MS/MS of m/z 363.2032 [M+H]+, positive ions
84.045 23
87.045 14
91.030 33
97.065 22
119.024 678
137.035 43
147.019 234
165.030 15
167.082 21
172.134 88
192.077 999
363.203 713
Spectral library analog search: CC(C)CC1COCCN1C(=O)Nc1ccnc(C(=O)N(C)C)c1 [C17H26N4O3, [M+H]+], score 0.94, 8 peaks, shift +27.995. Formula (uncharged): C18H26N4O4. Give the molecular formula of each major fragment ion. 192.077 C9H10N3O2+; 172.134 C9H18NO2+; 147.019 C7H3N2O2+; 119.024 C6H3N2O+; 91.030 C5H3N2+. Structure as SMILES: CC1CN(C(=O)Nc2ccnc(C(=O)N(C)C)c2)CC2(CCOCC2)O1. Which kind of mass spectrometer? Bruker timsTOF Pro 2. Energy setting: stepped 20/40/60 eV. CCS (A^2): 195.1.
